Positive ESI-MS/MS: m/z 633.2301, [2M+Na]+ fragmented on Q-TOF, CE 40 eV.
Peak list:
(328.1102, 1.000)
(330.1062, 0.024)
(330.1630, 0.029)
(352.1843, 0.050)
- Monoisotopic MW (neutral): 305.1198
- Which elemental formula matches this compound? C15H19N3O2S
